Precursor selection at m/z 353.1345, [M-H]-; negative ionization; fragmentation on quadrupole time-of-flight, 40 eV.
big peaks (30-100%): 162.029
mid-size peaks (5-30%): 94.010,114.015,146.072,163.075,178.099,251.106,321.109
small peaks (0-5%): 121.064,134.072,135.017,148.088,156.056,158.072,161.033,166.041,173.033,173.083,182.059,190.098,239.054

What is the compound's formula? C15H17F3N6O. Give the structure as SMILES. C1C(OC)CN(c2ccc(C(F)(F)F)nn2)C1c1nc(C2CC2)n[nH]1.
